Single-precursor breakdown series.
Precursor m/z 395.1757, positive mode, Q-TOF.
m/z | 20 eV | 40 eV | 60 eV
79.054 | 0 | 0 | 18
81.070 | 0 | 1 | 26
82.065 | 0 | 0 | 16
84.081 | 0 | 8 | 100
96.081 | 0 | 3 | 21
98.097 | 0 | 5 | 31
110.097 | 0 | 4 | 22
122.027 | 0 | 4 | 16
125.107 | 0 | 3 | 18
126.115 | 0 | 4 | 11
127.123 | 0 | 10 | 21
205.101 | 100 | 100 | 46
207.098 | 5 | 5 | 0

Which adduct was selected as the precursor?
[M+H]+
Write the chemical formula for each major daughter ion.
127.123 C7H15N2+, 126.115 C7H14N2+, 125.107 C7H13N2+, 122.027 C3H8NO2S+, 110.097 C7H12N+, 98.097 C6H12N+, 96.081 C6H10N+, 84.081 C5H10N+
Assigned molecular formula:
C18H26N4O4S
Please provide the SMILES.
O=S(C)(=O)NCC1CCCCN1Cc1nc(-c2ccccc2OCC)no1
